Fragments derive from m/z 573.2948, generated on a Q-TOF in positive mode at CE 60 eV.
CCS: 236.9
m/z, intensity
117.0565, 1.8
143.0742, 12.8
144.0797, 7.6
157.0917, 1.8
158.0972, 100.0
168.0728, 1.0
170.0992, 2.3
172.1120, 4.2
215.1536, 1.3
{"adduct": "[2M+H]+", "formula": "C15H18N4O2", "fragments": "158.0972 C11H12N+; 144.0797 C10H10N+; 143.0742 C10H9N+", "smiles": "CCN1CCc2c(cccc2-n2nnc(C(=O)O)c2C)C1"}
